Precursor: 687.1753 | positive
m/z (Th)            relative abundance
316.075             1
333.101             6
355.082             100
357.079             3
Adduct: [2M+Na]+
Formula: C17H17ClN2O3
Instrument: Bruker timsTOF Pro 2
Collision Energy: 20/40/60 eV combined
Ccs: 248.3
